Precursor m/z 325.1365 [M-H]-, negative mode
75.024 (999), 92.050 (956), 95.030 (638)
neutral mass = 326.1431
formula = C19H19FN2O2
rdbe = 11
smiles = O=C(Nc1ccccc1)C1CCCN(C(=O)c2ccccc2F)C1
instrument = Bruker timsTOF Pro 2
collision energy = 60 eV
ccs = 183.8
